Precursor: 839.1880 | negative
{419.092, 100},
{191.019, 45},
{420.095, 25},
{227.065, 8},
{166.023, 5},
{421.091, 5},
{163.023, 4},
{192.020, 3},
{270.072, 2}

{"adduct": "[2M-H]-", "neutral_mass": "420.0980", "formula": "C18H15F3N6OS", "precursor_ion": "C36H29F6N12O2S2-", "rdbe": "13", "smiles": "Cc1nn(Cc2ccccc2)c2sc(C(=O)NCc3nc(C(F)(F)F)n[nH]3)cc12", "name": "1-benzyl-3-methyl-N-{[3-(trifluoromethyl)-1H-1,2,4-triazol-5-yl]methyl}-1H-thieno[2,3-c]pyrazole-5-carboxamide", "instrument": "Bruker timsTOF Pro 2", "collision_energy": "60 eV", "ccs": "264.4"}
